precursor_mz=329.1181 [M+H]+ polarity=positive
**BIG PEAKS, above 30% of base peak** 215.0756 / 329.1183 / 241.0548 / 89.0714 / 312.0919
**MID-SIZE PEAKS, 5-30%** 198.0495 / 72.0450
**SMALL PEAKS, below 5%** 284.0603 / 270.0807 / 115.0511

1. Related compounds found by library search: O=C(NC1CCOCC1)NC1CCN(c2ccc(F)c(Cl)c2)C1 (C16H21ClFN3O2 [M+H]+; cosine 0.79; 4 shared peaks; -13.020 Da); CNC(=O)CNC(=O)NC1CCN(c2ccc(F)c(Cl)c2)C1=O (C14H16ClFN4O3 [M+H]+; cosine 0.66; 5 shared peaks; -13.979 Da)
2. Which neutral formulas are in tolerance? C14H18ClFN4O2 (+1.8 ppm), C10H11F3N10 (-3.7 ppm), C10H16F4N6S (+4.6 ppm); 65 CHNOPSFCl formulas within 10 ppm
3. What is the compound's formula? C14H18ClFN4O2
4. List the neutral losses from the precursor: H3N (ammonia) to 312.0919
5. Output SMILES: NC(=O)CCNC(=O)NC1CCN(c2ccc(F)c(Cl)c2)C1
6. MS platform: Bruker timsTOF Pro 2
7. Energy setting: 20 eV
8. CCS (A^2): 175.5
